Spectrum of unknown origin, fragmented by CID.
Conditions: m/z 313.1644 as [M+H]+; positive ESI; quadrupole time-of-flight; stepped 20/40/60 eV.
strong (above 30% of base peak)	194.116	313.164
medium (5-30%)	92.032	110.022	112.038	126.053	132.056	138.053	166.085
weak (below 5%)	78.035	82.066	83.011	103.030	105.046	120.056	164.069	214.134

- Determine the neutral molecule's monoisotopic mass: 312.1562
- Any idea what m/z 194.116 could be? C9H15F3N+
- Candidate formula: C15H19F3N4
- What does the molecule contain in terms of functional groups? tertiary amine, aniline nitrogen, nitrile, pyridine, piperidine, trifluoromethyl
- Annotated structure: N#Cc1cccnc1NCCC1CCN(CC(F)(F)F)CC1
